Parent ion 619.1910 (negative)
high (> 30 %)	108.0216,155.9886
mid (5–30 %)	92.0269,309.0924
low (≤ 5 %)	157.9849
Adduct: [2M-H]-
Formula: C14H18N2O4S
Instrument: Bruker timsTOF Pro 2
Collision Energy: 60 eV
Ccs: 244.6
